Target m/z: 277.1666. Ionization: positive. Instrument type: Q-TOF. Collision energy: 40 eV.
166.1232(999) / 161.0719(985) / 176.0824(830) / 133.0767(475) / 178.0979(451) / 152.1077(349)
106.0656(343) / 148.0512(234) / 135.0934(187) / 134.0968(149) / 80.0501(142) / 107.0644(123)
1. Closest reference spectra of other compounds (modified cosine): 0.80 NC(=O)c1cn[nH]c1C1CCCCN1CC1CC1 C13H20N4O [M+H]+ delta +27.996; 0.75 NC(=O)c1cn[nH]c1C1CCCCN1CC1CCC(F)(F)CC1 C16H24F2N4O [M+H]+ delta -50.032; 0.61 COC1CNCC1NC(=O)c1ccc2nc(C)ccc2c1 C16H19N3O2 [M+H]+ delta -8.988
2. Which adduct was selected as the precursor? [M+H]+
3. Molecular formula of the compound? C14H20N4O2
4. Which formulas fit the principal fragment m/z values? 176.0824 C9H10N3O+; 166.1232 C10H16NO+; 161.0719 C9H9N2O+
5. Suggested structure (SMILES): COCC#CCN1CCCCC1c1[nH]ncc1C(N)=O
